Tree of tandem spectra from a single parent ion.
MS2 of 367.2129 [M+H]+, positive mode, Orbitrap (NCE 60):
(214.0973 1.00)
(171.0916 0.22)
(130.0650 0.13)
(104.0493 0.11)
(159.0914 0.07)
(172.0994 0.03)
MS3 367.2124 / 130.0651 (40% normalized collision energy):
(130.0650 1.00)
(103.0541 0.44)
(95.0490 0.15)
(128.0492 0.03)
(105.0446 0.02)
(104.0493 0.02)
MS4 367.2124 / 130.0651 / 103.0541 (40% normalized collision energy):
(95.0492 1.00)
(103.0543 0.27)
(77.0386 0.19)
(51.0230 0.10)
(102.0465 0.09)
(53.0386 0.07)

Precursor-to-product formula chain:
C21H27N4O2+, minus C12H19N3O2 gives C9H8N+, minus CHN gives C8H7+
What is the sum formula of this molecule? C21H26N4O2
Output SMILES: n1(-c2ccccc2)c(CNC(=O)N2CC3CC4CC3C2C4OC)cnc1C
